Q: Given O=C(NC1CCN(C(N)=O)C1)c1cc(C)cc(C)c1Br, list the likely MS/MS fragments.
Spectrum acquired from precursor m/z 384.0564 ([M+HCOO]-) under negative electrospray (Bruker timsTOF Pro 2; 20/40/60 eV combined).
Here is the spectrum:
mass_to_charge: [295.0456,338.0513,78.9185,340.0566,136.9479]
i: [1.000,0.833,0.330,0.024,0.022]
Ion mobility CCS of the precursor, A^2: 181.1
